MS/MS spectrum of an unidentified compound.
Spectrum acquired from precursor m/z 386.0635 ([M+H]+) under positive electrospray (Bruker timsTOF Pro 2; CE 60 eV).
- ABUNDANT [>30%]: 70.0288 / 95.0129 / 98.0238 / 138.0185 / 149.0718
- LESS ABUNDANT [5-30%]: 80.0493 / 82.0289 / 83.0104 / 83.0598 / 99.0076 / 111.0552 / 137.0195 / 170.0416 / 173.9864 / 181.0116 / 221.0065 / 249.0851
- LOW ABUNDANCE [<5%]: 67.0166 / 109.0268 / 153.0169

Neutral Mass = 385.0555
Fragments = 98.0238 C4H4NO2+, 95.0129 C5H3O2+, 70.0288 C3H4NO+
Formula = C12H14F3N3O6S
Rdbe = 6
Groups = amide, sulfonamide, carbamate, piperazine, furan, trifluoromethyl
Smiles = C(OC(=O)N1CCN(S(=O)(=O)c2ccc(C(N)=O)o2)CC1)C(F)(F)F
